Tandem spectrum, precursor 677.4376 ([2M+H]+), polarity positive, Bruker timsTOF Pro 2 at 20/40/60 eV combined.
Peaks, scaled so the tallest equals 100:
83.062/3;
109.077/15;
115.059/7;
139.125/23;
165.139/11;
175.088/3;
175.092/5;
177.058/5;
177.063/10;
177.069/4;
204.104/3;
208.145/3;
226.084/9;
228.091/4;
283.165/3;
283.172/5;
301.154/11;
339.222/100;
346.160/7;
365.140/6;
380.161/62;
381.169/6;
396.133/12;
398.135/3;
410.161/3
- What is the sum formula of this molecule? C17H30N4OS
- Common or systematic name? 1-[1-(1-tert-butyl-3-methyl-1H-pyrazol-4-yl)ethyl]-3-[(2-methylthiolan-2-yl)methyl]urea
- Annotated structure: Cc1nn(C(C)(C)C)cc1C(C)NC(=O)NCC1(C)CCCS1
